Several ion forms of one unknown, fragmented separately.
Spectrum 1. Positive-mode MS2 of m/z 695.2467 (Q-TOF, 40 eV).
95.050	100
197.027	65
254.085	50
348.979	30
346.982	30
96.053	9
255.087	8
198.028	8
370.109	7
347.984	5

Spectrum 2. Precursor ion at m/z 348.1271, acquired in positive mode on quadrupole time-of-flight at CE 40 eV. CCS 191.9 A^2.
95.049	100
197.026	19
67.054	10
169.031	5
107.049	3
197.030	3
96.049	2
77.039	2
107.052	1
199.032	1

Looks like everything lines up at 347.1197 from 695.2467 as [2M+H]+, 347.1198 from 348.1271 as [M+H]+ neutral.
- Formula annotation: C18H21NO4S
- Assigned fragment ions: from the [2M+H]+ precursor, 254.085 C12H16NO3S+, 197.027 C9H9O3S+, 95.050 C6H7O+
- Suggested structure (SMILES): Cc1ccc(S(C)(=O)=O)cc1C(=O)N(C1CC1)C(C)c1ccco1
